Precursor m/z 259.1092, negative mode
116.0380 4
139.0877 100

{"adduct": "[M-H]-", "formula": "C14H16N2O3", "fragments": "139.0877 C7H11N2O-, 116.0380 C7H4N2-", "groups": "carboxylic acid, benzene ring", "smiles": "CC(C)(C)Cc1nc(-c2ccc(C(=O)O)cc2)no1", "name": "4-[5-(2,2-dimethylpropyl)-1,2,4-oxadiazol-3-yl]benzoic acid", "instrument": "Bruker timsTOF Pro 2", "collision_energy": "40 eV", "ccs": "175.3"}
